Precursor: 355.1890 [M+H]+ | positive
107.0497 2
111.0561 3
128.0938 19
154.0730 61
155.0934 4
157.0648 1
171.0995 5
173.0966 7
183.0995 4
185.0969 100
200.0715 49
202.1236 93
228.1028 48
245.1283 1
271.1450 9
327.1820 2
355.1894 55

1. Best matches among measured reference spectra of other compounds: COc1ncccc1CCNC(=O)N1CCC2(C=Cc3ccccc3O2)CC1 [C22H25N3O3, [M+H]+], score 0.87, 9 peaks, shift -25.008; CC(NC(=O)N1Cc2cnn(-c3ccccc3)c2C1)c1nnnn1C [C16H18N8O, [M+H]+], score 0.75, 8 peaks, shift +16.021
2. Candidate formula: C18H22N6O2
3. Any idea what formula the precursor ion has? C18H23N6O2+
4. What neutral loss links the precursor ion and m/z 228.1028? C4H9N5
5. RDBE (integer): 11
6. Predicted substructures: urea, benzene ring, piperidine
7. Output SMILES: Cn1nnnc1CCNC(=O)N1CCC2(C=Cc3ccccc3O2)CC1
8. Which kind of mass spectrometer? Bruker timsTOF Pro 2
9. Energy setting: 20 eV
10. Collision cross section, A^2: 189.9
